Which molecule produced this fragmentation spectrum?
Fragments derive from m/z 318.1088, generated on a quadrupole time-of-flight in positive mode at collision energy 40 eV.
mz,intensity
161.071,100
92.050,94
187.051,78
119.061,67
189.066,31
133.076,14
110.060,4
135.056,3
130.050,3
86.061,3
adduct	[M+H]+
precursor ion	C15H16N3O5+
fragments	189.066 C10H9N2O2+; 187.051 C10H7N2O2+; 161.071 C9H9N2O+; 133.076 C8H9N2+; 119.061 C7H7N2+
formula	C15H15N3O5
groups	carboxylic acid; amide; pyridine; morpholine; pyrimidine
smiles	Cc1ccn2c(=O)c(C(=O)N3CCOC(C(=O)O)C3)cnc2c1
